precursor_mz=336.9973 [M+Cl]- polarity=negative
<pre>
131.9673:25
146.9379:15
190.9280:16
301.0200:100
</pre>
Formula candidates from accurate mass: C15H11ClN2OS (-0.5 ppm), C8H10F4N4S2 (-1.3 ppm), C10H11ClF4N2S (+3.8 ppm); 31 CHNOPSFCl formulas within 5 ppm. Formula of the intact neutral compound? C15H11ClN2OS. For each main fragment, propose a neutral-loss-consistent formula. 301.0200 C15H10ClN2OS-. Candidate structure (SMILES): Cc1nc(Cl)sc1C(=O)Nc1ccc2ccccc2c1. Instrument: Orbitrap ID-X. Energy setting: NCE 20%.
